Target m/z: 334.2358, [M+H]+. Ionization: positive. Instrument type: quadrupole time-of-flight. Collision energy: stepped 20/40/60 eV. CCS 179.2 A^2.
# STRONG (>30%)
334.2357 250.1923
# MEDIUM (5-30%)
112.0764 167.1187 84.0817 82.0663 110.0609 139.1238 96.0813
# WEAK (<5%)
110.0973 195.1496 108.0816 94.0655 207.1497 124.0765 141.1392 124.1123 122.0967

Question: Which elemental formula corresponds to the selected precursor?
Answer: C16H28N7O+
Question: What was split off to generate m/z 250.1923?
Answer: C2H4N4
Question: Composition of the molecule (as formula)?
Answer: C16H27N7O
Question: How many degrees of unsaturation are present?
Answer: 7
Question: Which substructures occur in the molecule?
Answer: amide; tertiary amine; pyrrolidine
Question: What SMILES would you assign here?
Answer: CN1CCC(C(=O)N2CCC3(CCN(Cc4nnn(C)n4)C3)C2)C1
